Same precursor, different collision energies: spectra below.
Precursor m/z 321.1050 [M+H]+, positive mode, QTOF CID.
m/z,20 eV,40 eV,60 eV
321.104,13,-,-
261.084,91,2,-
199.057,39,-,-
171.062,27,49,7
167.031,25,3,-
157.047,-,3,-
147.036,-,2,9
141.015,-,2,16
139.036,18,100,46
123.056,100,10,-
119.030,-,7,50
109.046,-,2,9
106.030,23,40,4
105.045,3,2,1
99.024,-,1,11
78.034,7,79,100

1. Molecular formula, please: C16H14F2N2O3
2. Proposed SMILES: COC(=O)C(C)(NC(=O)c1ccccn1)c1cc(F)ccc1F
